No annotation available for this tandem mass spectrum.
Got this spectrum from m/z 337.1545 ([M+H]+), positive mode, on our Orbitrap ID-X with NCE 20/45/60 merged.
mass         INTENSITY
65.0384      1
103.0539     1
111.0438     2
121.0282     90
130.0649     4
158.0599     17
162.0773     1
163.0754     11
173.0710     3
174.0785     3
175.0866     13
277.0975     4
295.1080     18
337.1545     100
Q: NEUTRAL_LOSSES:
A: C3H6 (propene) to 295.1080
Q: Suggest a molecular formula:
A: C20H20N2O3
Q: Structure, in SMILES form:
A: CC(C)Oc1ccc(C(=O)NCc2cncc(-c3ccoc3)c2)cc1
